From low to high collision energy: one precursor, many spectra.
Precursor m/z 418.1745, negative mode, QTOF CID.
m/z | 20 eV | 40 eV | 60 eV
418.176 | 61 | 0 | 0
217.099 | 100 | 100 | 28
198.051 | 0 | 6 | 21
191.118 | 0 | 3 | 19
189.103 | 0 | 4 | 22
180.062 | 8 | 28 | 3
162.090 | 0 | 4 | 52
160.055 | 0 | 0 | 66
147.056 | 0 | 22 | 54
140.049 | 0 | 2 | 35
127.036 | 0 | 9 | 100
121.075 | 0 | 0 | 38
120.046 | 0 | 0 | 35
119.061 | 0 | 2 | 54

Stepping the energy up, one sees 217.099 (C12H13N2O2-) lose its lead to 127.036 (C7H5F2-).
{"adduct": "[M-H]-", "formula": "C22H24F3N3O2", "smiles": "CC(C)C(=O)Nc1cccc(CNC(=O)N2CCc3cccc(C(F)(F)F)c3C2)c1"}
